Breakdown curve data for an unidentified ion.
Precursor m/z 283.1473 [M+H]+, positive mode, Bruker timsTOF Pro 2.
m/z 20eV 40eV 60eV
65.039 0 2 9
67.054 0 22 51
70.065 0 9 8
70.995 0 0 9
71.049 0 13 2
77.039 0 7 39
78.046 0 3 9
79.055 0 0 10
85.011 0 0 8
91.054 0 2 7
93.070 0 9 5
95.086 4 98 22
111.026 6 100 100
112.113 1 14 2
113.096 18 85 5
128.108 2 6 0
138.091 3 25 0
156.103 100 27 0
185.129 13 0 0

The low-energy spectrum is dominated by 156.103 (C8H14NO2+), the high-energy spectrum by 111.026 (C6H7S+).
Question: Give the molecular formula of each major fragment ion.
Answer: 185.129 C9H17N2O2+, 156.103 C8H14NO2+, 138.091 C8H12NO+, 113.096 C7H13O+, 112.113 C7H14N+, 111.026 C6H7S+, 95.086 C7H11+, 77.039 C6H5+
Question: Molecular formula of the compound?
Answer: C14H22N2O2S
Question: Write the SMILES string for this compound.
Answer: Cc1ccsc1CNC(=O)N1CCC(CCCO)C1
